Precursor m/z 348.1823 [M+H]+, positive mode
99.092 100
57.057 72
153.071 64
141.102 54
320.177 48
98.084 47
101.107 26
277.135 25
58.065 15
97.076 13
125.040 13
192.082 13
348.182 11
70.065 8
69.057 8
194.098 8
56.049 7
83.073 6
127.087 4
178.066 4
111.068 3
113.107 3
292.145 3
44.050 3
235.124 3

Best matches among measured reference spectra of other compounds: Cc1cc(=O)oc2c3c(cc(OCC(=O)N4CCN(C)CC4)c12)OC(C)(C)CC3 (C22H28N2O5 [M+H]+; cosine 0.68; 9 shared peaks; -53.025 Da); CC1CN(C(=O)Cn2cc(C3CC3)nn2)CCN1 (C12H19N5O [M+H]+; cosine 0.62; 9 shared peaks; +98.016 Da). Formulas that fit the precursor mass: C17H30FNOS2 (-0.8 ppm), C17H22FN5O2 (-2.1 ppm), C9H24ClF2N9O (-2.9 ppm), C10H27FN5O5P (+4.7 ppm), C15H21F4N5 (+4.9 ppm); 22 CHNOPSFCl formulas within 5 ppm. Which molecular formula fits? C17H22FN5O2. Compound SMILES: CCOc1ccc(-c2cn(CC(=O)N3CCN(C)CC3)nn2)cc1F. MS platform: Orbitrap ID-X. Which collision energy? NCE 20%.
